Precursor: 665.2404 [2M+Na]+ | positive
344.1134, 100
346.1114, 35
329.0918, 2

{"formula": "C16H20ClN3O2", "fragments": "344.1134 C16H20ClN3NaO2+", "instrument": "Bruker timsTOF Pro 2", "collision_energy": "20/40/60 eV combined", "ccs": "246.6"}
